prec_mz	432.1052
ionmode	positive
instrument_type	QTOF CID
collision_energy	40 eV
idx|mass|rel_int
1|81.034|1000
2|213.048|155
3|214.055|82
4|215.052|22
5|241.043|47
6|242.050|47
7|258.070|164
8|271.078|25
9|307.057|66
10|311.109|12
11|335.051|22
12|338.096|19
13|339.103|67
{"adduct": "[M+H]+", "neutral_mass": "431.0973", "precursor_ion": "C20H22N3O4S2+", "fragments": "258.070 C13H12N3OS+; 213.048 C12H9N2S+; 81.034 C5H5O+", "formula": "C20H21N3O4S2", "groups": "amide; aniline nitrogen; sulfonamide; benzene ring; furan; thiazole", "smiles": "CCS(=O)(=O)N1CCc2cc(-c3csc(CC(=O)NCc4ccco4)n3)ccc21"}
